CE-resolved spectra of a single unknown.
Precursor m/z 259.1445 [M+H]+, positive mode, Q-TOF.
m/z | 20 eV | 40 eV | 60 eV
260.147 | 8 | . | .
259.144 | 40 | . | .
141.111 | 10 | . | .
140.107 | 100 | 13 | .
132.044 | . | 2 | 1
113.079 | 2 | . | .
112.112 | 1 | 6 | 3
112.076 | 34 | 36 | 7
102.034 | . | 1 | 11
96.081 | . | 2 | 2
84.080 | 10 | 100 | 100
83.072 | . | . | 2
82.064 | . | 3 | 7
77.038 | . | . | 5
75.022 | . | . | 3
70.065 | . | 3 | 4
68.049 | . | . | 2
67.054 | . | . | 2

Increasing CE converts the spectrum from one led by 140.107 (C8H14NO+) to one led by 84.080 (C5H10N+).
Which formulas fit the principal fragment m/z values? 140.107 C8H14NO+; 112.076 C6H10NO+; 102.034 C7H4N+; 84.080 C5H10N+. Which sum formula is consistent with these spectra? C15H18N2O2. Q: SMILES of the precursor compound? N#Cc1cccc(OCCCN2CCCCC2=O)c1.
